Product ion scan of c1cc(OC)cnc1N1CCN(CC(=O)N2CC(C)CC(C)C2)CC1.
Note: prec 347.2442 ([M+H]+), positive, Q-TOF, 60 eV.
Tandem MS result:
strong, above 30% of base peak: 108.045	136.064	151.088	162.080	177.103. medium, 5-30%: 82.067	108.069	125.072	134.085	149.072	176.083	191.106.
CCS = 191.3
